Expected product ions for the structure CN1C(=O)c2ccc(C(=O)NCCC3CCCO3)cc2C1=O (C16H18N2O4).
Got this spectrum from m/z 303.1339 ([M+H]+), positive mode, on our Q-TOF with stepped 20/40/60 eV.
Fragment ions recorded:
strong (>30%): 103.0181 188.0348 205.0617
medium (5-30%): 75.0233 79.0545 81.0703 160.0399 303.1351
CCS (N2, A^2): 174.4
